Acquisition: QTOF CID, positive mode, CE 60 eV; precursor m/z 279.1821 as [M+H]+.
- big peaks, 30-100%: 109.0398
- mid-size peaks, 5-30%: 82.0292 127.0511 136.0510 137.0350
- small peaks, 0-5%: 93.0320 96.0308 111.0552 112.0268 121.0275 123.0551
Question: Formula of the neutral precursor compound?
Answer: C14H22N4O2
Question: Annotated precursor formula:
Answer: C14H23N4O2+
Question: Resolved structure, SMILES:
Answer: CCC1CN(C)CCCN1C(=O)c1ncc(OC)cn1
